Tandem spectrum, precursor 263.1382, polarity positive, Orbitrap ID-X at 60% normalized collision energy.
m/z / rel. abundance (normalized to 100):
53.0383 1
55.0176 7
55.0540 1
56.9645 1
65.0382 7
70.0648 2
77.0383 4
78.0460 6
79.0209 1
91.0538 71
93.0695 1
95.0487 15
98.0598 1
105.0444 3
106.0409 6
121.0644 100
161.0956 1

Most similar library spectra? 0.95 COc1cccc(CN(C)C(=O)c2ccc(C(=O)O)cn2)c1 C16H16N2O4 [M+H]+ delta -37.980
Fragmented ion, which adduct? [M+H]+
Deduce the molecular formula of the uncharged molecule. C14H18N2O3
Fragment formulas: 121.0644 C8H9O+; 95.0487 C6H7O+; 91.0538 C7H7+; 65.0382 C5H5+; 55.0176 C3H3O+
Connectivity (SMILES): COc1cccc(CNC(=O)C2CCC(=O)NC2)c1
